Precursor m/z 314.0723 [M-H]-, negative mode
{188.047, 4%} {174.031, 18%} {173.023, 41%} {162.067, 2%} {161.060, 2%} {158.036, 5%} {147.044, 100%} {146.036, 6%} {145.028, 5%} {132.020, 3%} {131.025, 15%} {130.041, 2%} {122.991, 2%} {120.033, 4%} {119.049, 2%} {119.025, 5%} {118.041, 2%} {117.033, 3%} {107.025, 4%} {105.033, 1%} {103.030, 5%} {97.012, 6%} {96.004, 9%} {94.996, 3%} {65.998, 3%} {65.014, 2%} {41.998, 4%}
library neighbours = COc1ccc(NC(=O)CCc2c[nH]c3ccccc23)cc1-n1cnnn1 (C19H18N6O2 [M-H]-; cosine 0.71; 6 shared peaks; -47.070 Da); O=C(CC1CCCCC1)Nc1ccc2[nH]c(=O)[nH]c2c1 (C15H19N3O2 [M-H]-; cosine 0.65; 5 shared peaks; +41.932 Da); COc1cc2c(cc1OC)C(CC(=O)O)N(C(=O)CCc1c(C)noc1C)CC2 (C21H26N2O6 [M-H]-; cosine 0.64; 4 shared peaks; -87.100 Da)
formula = C14H13N5O2S
fragments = 158.036 C8H4N3O-, 146.036 C7H4N3O-, 145.028 C7H3N3O-, 97.012 C5H5S-, 96.004 C5H4S-
smiles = COc1cc(NC(=O)Cc2cccs2)cc(-n2cnnn2)c1
instrument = Orbitrap ID-X
collision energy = NCE 60
